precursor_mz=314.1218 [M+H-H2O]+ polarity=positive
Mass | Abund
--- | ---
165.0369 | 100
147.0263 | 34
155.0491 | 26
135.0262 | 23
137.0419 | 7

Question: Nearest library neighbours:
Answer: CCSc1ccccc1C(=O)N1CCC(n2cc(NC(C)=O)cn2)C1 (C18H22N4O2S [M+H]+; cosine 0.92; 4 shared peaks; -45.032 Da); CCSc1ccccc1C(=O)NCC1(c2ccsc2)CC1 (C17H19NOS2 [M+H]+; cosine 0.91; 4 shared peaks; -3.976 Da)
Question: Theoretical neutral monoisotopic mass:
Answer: 331.1242
Question: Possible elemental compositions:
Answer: C12H27Cl2N3OS (-0.3 ppm), C12H20F3NO6 (+2.5 ppm), C18H21NO3S (+2.6 ppm), C8H22FN7O2S2 (-2.9 ppm), C16H23F2NS2 (+3.3 ppm); 27 CHNOPSFCl formulas within 5 ppm
Question: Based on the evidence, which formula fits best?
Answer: C18H21NO3S
Question: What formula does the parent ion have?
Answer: C18H20NO2S+
Question: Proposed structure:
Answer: CCSc1ccccc1C(=O)NCC1(O)CCCc2occc21
Question: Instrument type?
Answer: Orbitrap ID-X
Question: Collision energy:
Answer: NCE 30%
